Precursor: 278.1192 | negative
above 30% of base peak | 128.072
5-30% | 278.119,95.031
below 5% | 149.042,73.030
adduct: [M-H]-
neutral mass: 279.1271
candidate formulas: C13H20F3NS (-1.4 ppm), C15H18FNO3 (-2.1 ppm), C8H18FN7OS (-4.6 ppm), C13H18ClN5 (+5.0 ppm), C11H14FN7O (+7.5 ppm); 18 CHNOPSFCl formulas within 10 ppm
formula: C15H18FNO3
fragments: 128.072 C6H10NO2-, 95.031 C6H4F-, 73.030 C3H5O2-
groups: carboxylic acid, amide, benzene ring, aryl fluoride
smiles: CC(C(=O)O)N(C(=O)CCc1ccccc1F)C1CC1
instrument: Bruker timsTOF Pro 2
collision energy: 20/40/60 eV combined
ccs: 165.0
